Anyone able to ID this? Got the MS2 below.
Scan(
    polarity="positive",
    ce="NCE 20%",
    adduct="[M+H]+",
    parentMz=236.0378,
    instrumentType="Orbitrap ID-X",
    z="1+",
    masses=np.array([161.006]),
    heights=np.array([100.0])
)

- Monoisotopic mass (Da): 235.0303
- formula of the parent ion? C11H10NO3S+
- Determine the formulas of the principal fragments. 161.006 C9H5OS+
- What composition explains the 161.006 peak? C9H5OS+
- List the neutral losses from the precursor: C2H5NO2 (glycine) to 161.006
- So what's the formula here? C11H9NO3S
- how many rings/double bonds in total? 8
- Does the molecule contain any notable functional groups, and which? carboxylic acid; amide; benzene ring; thiophene
- Tentative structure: O=C(O)CNC(=O)c1ccc2sccc2c1
